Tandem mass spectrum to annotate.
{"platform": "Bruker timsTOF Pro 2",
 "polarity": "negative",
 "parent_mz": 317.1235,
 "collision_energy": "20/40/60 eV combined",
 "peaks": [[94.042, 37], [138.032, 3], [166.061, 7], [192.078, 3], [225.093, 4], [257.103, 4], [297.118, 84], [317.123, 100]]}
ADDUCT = [M-H]-
FORMULA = C13H17F3N4O2
SMILES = CCOC(=O)c1nccc(NC2CCN(CC(F)(F)F)C2)n1
